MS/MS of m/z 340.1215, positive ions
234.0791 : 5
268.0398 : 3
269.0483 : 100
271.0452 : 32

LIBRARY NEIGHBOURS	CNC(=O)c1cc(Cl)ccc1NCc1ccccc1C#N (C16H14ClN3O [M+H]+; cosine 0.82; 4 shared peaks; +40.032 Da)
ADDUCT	[M+H]+
NEUTRAL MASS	339.1138
FORMULA	C19H18ClN3O
FRAGMENTS	269.0483 C15H10ClN2O+
NEUTRAL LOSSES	C4H9N (pyrrolidine) to 269.0483
GROUPS	amide; aniline nitrogen; nitrile; benzene ring; pyrrolidine; aryl chloride
SMILES	N#Cc1ccccc1CNc1ccc(Cl)cc1C(=O)N1CCCC1
NAME	2-({[4-chloro-2-(pyrrolidine-1-carbonyl)phenyl]amino}methyl)benzonitrile
INSTRUMENT	Bruker timsTOF Pro 2
COLLISION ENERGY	40 eV
CCS	178.3
